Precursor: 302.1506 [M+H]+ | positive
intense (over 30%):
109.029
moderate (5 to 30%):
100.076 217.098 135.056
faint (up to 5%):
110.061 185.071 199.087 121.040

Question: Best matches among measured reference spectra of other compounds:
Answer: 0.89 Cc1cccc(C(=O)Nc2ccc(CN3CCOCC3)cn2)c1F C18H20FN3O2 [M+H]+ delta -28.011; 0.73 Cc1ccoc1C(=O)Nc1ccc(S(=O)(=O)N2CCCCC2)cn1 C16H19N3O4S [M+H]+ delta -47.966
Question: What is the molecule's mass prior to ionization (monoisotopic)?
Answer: 301.1426
Question: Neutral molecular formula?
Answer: C16H19N3O3
Question: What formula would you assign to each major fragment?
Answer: 217.098 C12H13N2O2+, 185.071 C11H9N2O+, 135.056 C7H7N2O+, 109.029 C6H5O2+, 100.076 C5H10NO+
Question: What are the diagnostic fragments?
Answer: 100.076 = methylene-morpholinium
Question: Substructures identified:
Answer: amide; tertiary amine; pyridine; morpholine; furan
Question: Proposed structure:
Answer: Cc1ccoc1C(=O)Nc1ccc(CN2CCOCC2)cn1
Question: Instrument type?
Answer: Bruker timsTOF Pro 2
Question: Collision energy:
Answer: 40 eV
Question: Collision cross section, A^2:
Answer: 175.4
